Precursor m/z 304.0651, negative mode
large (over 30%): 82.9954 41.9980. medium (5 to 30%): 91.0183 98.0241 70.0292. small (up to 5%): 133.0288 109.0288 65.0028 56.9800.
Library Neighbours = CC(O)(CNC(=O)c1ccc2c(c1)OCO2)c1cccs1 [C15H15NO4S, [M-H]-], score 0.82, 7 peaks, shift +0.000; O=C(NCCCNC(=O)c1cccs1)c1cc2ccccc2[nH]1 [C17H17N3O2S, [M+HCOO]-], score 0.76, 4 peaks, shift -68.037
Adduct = [M-H]-
Candidate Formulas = C13H9F2N5O2 (-0.2 ppm), C7H17ClFN5O3S (-0.3 ppm), C15H15NO4S (+0.6 ppm), C12H16FNO5S (-3.1 ppm), C9H16N5O3PS (+4.0 ppm); 27 CHNOPSFCl formulas within 5 ppm
Formula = C15H15NO4S
Fragments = 98.0241 C4H4NO2-; 91.0183 C6H3O-; 82.9954 C4H3S-; 70.0292 C3H4NO-; 41.9980 CNO-
Diagnostic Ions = 41.9980 = cyanate
Smiles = CC(O)(CNC(=O)c1cccs1)c1ccc2c(c1)OCO2
Instrument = Orbitrap ID-X
Collision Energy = NCE 60
